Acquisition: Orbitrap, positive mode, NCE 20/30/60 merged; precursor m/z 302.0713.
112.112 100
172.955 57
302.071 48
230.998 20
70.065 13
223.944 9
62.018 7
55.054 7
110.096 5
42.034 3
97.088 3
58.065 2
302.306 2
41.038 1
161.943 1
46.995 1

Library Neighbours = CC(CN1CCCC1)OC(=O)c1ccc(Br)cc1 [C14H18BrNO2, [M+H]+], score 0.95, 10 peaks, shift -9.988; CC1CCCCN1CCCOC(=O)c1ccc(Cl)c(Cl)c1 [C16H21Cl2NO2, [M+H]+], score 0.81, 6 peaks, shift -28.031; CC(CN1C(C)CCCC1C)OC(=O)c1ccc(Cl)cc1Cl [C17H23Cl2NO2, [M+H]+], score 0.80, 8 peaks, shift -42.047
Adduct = [M+H]+
Neutral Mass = 301.0636
Formula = C14H17Cl2NO2
Fragments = 230.998 C10H9Cl2O2+, 172.955 C7H3Cl2O+, 112.112 C7H14N+
Groups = ester; tertiary amine; benzene ring; pyrrolidine; aryl chloride
Smiles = CC(CN1CCCC1)OC(=O)c1ccc(Cl)cc1Cl
